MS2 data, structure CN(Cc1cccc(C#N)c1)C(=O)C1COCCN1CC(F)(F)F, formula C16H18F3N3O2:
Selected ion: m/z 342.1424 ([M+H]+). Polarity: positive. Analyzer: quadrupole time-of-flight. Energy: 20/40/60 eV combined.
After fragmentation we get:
mz         Abundance  annotation
92.031     4          C3H4F2N+
110.022    3          C3H3F3N+
112.037    9          C3H5F3N+
138.053    6          C5H7F3N+
140.069    11         C5H9F3N+
150.053    2          C6H7F3N+
168.064    100        C6H9F3NO+
Ion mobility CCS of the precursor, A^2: 176.0
